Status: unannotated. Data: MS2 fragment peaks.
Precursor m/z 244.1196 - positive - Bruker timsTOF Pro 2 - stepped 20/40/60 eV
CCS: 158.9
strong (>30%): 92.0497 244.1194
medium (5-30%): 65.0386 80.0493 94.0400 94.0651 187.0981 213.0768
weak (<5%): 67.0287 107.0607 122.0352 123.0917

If [M+H]+ is correct, the neutral compound is 244.1196 - 1.0073 = 243.1123 Da.
Tolerance 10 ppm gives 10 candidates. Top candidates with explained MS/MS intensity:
C12H13N5O +1.3 ppm, 100%
C9H14FN5O2 -3.4 ppm, 100%
C10H18N3O2P -5.5 ppm, 88%
Result: C12H13N5O (+1.3 ppm, RDBE 9). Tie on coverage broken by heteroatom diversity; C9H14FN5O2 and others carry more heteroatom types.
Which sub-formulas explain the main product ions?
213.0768 C11H9N4O+, loss of methylamine (CH5N)
187.0981 C10H11N4+, loss of C2H3NO
123.0917 C7H11N2+, loss of C5H3N3O
122.0352 C5H4N3O+, loss of C7H10N2
107.0607 C6H7N2+, loss of C6H7N3O
94.0651 C6H8N+, loss of C6H6N4O
94.0400 C4H4N3+, loss of C8H10N2O
92.0497 C6H6N+, loss of C6H8N4O
80.0493 C5H6N+, loss of C7H8N4O
Bond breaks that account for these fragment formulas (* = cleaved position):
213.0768 *c1nccnc1C(=O)N(*)Cc1cccnc1
123.0917 *N(C)Cc1cccnc1
122.0352 *C(=O)c1nccnc1N
107.0607 *N(*)Cc1cccnc1
Matched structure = 3-amino-N-methyl-N-[(pyridin-3-yl)methyl]pyrazine-2-carboxamide, C12H13N5O, CN(Cc1cccnc1)C(=O)c1nccnc1N
Isomers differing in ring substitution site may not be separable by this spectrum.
